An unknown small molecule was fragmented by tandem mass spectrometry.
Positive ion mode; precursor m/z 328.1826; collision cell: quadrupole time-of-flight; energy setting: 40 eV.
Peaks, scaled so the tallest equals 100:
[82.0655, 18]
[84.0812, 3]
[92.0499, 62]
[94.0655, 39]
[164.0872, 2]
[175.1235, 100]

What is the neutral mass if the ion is [M+H]+? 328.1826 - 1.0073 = 327.1753 Da.
10 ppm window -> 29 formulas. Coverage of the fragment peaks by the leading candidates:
C16H23F2N3O2 -1.6 ppm, 100%
C19H22FN3O +1.9 ppm, 100%
C11H21N9O3 -4.3 ppm, 100%
C12H19F2N9 +6.6 ppm, 100%
Tie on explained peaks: C19H22FN3O vs C11H21N9O3. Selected C19H22FN3O at +1.9 ppm, RDBE 10.
Taking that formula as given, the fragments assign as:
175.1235 C11H15N2+, loss of C8H8FNO
94.0655 C6H8N+, loss of C13H15FN2O
92.0499 C6H6N+, loss of C13H17FN2O
82.0655 C5H8N+, loss of C14H15FN2O
Portions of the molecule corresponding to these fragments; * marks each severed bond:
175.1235 *C1CCCCN1Cc1cccnc1
94.0655 *Cc1cccnc1
92.0499 *Cc1cccnc1
82.0655 *C1CCCCN1*
The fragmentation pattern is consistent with Cc1ccc(NC(=O)C2CCCCN2Cc2cccnc2)c(F)c1, formula C19H22FN3O.
